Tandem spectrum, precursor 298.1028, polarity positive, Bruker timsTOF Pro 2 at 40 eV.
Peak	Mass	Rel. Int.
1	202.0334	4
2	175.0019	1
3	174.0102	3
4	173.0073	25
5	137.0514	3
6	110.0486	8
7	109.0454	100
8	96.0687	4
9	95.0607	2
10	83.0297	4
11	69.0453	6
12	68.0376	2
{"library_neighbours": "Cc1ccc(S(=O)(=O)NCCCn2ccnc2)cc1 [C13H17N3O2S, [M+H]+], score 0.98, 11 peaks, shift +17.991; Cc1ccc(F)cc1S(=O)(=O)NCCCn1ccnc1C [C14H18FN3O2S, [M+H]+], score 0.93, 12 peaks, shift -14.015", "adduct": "[M+H]+", "neutral_mass": "297.0947", "candidate_formulas": "C11H10F3N7 (+1.8 ppm), C13H16FN3O2S (+2.7 ppm), C14H17FNO3P (+8.5 ppm), C8H14F3N7S (-9.5 ppm), C7H17Cl2N9 (-9.7 ppm); 34 CHNOPSFCl formulas within 10 ppm", "formula": "C13H16FN3O2S", "diagnostic_ions": "109.0454 = fluorobenzyl", "smiles": "Cc1ccc(F)cc1S(=O)(=O)NCCCn1ccnc1", "name": "5-fluoro-N-[3-(1H-imidazol-1-yl)propyl]-2-methylbenzene-1-sulfonamide"}
